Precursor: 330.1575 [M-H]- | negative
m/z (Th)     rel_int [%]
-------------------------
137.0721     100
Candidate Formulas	C8H23ClFN9O2 (+0.1 ppm), C16H21N5O3 (+1.0 ppm), C13H25N5O3S (-9.2 ppm); 36 CHNOPSFCl formulas within 10 ppm
Formula	C16H21N5O3
Groups	urea; pyridine; pyrrolidine
Name	3-{[2-(dimethylamino)pyridin-3-yl]oxy}-N-(4-methyl-1,2-oxazol-3-yl)pyrrolidine-1-carboxamide
Smiles	Cc1conc1NC(=O)N1CCC(Oc2cccnc2N(C)C)C1
Instrument	Bruker timsTOF Pro 2
Collision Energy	40 eV
Ccs	185.0
